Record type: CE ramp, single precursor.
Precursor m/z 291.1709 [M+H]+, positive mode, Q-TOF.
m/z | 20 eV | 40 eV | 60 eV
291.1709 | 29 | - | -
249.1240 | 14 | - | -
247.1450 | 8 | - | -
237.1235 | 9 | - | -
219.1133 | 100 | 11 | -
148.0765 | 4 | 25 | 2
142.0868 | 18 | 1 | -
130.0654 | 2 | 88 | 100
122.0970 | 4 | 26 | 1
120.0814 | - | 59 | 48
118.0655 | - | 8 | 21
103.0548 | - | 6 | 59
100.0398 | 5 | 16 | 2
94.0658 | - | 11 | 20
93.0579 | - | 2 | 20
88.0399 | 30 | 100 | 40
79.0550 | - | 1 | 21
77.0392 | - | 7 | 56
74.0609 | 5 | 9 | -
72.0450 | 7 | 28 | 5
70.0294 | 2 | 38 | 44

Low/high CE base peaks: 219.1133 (C12H15N2O2+) / 130.0654 (C9H8N+).
1. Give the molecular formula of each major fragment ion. 249.1240 C13H17N2O3+; 219.1133 C12H15N2O2+; 148.0765 C9H10NO+; 142.0868 C7H12NO2+; 130.0654 C9H8N+; 122.0970 C8H12N+; 120.0814 C8H10N+; 118.0655 C8H8N+
2. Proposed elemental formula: C16H22N2O3
3. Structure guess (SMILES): CCc1ccccc1NC(=O)C(=O)N1CCOCCC1C
